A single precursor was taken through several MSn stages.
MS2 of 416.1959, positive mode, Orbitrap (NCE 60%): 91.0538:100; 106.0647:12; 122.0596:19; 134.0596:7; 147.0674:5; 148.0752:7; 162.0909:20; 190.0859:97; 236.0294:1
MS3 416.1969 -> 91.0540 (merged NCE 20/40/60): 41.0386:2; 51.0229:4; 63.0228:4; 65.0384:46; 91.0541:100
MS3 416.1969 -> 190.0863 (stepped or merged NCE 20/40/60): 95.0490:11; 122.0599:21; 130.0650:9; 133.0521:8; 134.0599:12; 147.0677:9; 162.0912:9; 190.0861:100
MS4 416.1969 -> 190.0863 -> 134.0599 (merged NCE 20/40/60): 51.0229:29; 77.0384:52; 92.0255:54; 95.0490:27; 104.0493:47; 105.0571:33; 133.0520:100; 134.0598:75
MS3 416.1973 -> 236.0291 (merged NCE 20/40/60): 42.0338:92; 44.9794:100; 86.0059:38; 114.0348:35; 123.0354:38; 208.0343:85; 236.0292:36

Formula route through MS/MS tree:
C25H26N3O3+ -(C18H19N3O3)-> C7H7+
C25H26N3O3+ -(C14H14N2O)-> C11H12NO2+ -(C3H4O)-> C8H8NO+
adduct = [M+H]+
formula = C25H25N3O3
smiles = COc1ccc(N2CC(NC(=O)N(Cc3ccccc3)c3ccccc3)CC2=O)cc1
